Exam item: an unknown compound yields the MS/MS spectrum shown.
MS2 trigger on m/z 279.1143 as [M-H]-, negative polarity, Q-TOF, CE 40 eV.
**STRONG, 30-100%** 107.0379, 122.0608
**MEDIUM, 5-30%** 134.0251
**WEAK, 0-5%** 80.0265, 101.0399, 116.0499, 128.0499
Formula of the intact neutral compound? C17H16N2O2. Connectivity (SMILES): C#Cc1cccc(NCC(=O)Nc2cccc(OC)c2)c1.
